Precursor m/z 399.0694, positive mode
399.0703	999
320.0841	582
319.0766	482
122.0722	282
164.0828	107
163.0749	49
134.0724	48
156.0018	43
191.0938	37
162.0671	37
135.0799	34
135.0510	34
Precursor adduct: [M+H]+
Monoisotopic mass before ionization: 398.0616
Possible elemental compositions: C16H16ClFN4O3S (+1.4 ppm), C26H16Cl2 (-2.0 ppm), C11H17Cl2FN8OS (+3.5 ppm), C20H16FN2O2PS (-8.3 ppm); 243 CHNOPSFCl formulas within 10 ppm
What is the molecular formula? C16H16ClFN4O3S
Structure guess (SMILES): O=S(C)(=O)N(Cc1cc(-c2cnn(C)c2C)no1)c1ccc(Cl)cc1F
Identified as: N-(4-chloro-2-fluorophenyl)-N-{[3-(1,5-dimethyl-1H-pyrazol-4-yl)-1,2-oxazol-5-yl]methyl}methanesulfonamide
Which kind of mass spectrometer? Bruker timsTOF Pro 2
Energy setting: stepped 20/40/60 eV
CCS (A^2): 198.8
